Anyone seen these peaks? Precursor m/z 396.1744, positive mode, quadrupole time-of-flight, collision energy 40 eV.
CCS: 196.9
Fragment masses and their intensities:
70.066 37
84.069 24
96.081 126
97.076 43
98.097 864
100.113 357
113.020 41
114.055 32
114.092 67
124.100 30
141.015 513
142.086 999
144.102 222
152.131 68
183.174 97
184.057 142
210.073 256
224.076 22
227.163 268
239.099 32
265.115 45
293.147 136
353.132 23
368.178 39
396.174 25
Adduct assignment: [M+H]+
neutral_monoisotopic_mass: 395.1657
Can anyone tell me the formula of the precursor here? C19H24F2N3O4+
Which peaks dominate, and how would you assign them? 293.147 C16H19F2N2O+, 210.073 C11H10F2NO+, 184.057 C9H8F2NO+, 144.102 C7H14NO2+, 142.086 C7H12NO2+, 141.015 C7H3F2O+, 100.113 C6H14N+, 98.097 C6H12N+
m/z 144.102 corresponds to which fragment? C7H14NO2+
Q: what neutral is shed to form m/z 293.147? C3H5NO3
MolecularFormula: C19H23F2N3O4
What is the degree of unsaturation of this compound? 9
Functional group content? carboxylic acid; amide; lactam; tertiary amine; benzene ring; piperazine; aryl fluoride
Give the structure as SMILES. O=C(O)CN1CCCCC(N2CCN(C(=O)c3ccc(F)c(F)c3)CC2)C1=O
